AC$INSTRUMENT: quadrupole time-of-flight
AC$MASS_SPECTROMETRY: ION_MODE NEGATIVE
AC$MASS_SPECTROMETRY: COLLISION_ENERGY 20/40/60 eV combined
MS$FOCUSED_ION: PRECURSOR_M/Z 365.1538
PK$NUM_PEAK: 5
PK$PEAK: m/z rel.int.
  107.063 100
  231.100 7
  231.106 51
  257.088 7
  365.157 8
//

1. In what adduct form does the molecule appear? [M-H]-
2. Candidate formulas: C19H19FN6O (+1.7 ppm), C23H23FO3 (-5.6 ppm), C10H22F4N6O4 (-7.6 ppm), C12H24FN6O4P (+8.2 ppm), C11H20F2N8O4 (+9.6 ppm); 76 CHNOPSFCl formulas within 10 ppm
3. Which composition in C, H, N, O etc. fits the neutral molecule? C19H19FN6O
4. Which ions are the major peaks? 231.106 C12H12FN4-
5. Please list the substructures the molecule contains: urea, benzene ring, pyridine, aryl fluoride
6. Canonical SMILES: Cc1ccncc1NC(=O)NC1CCc2nnc(-c3ccc(F)cc3)n2C1
